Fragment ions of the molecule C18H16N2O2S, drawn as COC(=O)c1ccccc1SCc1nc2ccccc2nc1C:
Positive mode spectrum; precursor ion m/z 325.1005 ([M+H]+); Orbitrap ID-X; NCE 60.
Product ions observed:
"Peak m/z","relative abundance [%]","Ion"
"157.0757","100","C10H9N2+"
"158.0835","37","C10H10N2+"
"156.0679","28","C10H8N2+"
"130.0648","10",""
"142.0523","7","C9H6N2+"
"175.0864","4",""
"117.0570","4",""
"232.0994","3",""
"131.0601","3","C8H7N2+"
"143.0601","2","C9H7N2+"
"132.0679","2",""
